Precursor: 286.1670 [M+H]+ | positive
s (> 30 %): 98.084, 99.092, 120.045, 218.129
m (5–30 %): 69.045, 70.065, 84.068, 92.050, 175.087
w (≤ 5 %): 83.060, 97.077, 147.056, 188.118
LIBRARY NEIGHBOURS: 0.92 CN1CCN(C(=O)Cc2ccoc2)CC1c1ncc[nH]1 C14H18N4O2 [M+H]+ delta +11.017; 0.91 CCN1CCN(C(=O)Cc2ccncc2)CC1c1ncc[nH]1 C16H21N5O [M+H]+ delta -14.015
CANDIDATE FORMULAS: C15H19N5O (+2.7 ppm), C13H24N3O2P (-3.1 ppm), C9H21F2N5O3 (-5.3 ppm), C14H23NO5 (+7.4 ppm); 14 CHNOPSFCl formulas within 10 ppm
FORMULA: C15H19N5O
FRAGMENTS: 218.129 C12H16N3O+, 120.045 C7H6NO+, 99.092 C5H11N2+, 98.084 C5H10N2+, 92.050 C6H6N+, 84.068 C4H8N2+, 70.065 C4H8N+, 69.045 C3H5N2+
RDBE: 9
SMILES: CN1CCN(C(=O)Cc2cccnc2)CC1c1ncc[nH]1
INSTRUMENT: Bruker timsTOF Pro 2
COLLISION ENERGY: 40 eV
CCS: 159.9
